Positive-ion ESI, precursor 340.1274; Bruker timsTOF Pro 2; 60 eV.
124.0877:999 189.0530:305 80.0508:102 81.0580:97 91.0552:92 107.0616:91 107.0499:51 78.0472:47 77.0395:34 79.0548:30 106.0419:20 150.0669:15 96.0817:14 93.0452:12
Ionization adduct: [M+H]+. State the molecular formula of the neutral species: C16H16F3N3O2. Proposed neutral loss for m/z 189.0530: C7H9N3O. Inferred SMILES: Cc1cc(NC(=O)Cc2cccc(OCC(F)(F)F)c2)nnc1C.
